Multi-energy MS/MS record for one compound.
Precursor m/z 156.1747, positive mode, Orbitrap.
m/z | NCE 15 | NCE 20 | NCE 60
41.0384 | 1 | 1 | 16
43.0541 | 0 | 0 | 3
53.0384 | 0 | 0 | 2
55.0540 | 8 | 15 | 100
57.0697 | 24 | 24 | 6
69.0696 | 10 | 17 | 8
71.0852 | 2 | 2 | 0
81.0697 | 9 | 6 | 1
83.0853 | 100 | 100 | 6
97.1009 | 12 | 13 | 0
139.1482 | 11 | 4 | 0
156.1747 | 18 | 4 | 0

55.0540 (C4H7+) becomes the base peak at high energy, while 83.0853 (C6H11+) holds that role at low energy.
1. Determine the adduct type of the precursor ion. [M+H]+
2. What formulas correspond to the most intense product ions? 139.1482 C10H19+; 97.1009 C7H13+; 83.0853 C6H11+; 69.0696 C5H9+; 57.0697 C4H9+; 55.0540 C4H7+; 41.0384 C3H5+
3. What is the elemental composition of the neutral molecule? C10H21N
4. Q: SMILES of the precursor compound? CC1CCC(C(C)C)C(N)C1
5. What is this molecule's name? 2-Isopropyl-5-methylcyclohexanamine
